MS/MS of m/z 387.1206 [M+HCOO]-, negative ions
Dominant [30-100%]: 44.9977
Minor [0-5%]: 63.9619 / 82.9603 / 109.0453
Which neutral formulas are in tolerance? C13H21F3N2O3S (-0.3 ppm), C15H19FN2O6 (-0.9 ppm), C12H20F2N2O7 (-4.3 ppm), C16H15FN6O2 (-4.8 ppm), C13H19ClN6O3 (+4.9 ppm); 35 CHNOPSFCl formulas within 5 ppm. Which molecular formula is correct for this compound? C13H21F3N2O3S. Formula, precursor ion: C14H22F3N2O5S-. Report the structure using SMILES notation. CC(C)NC(=O)CN1CC2C(C(F)(F)F)(CCCS2(=O)=O)C1. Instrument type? Orbitrap ID-X. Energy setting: NCE 60.
